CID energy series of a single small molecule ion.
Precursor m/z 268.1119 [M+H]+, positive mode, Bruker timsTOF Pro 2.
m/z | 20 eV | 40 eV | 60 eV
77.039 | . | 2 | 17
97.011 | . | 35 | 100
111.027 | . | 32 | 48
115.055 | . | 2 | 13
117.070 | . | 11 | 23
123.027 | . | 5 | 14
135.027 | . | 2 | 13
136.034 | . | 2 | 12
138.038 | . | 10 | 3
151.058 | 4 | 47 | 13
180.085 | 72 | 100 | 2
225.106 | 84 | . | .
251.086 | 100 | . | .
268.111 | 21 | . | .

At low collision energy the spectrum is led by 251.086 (C12H15N2O2S+); at high energy, 97.011 (C5H5S+) takes over.
Based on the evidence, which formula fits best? C12H17N3O2S
Structure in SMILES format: CC1CC(c2ccsc2)CN1CC(=O)NC(N)=O
Identity: {2-[2-methyl-4-(thiophen-3-yl)pyrrolidin-1-yl]acetyl}urea
